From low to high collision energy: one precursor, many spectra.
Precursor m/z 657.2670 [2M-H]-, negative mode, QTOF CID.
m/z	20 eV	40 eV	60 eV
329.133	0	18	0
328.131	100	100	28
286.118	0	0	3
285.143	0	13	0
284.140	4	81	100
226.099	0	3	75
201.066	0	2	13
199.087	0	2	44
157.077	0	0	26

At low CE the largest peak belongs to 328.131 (C17H18N3O4-); by high CE, 284.140 (C16H18N3O2-) is largest.
Interpreted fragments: 328.131 C17H18N3O4-; 284.140 C16H18N3O2-; 226.099 C13H12N3O-; 199.087 C12H11N2O-; 157.077 C10H9N2-
Which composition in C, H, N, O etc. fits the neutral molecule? C17H19N3O4
Report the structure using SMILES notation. Cc1cnn(-c2ccc(C(=O)N3CCOCC3CC(=O)O)cc2)c1
Molecule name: 2-{4-[4-(4-methyl-1H-pyrazol-1-yl)benzoyl]morpholin-3-yl}acetic acid
